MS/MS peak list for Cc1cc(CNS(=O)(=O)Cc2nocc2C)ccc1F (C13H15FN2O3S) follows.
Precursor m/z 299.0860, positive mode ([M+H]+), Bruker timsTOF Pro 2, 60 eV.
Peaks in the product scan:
123.0607 100 C8H8F+
77.0393 43
103.0546 35 C8H7+
97.0449 12 C6H6F+
102.0465 7 C8H6+
95.0289 4 C6H4F+
121.0451 4 C8H6F+
101.0378 3 C8H5+
Collision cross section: 163.6
